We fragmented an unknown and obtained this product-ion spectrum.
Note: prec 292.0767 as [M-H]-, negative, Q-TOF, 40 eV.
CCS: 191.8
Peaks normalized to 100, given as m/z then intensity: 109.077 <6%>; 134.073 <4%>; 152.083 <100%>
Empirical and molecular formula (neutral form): C13H15N3O3S. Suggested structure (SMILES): CCCc1cc(C(=O)NCc2ccc(C(=O)O)s2)[nH]n1.
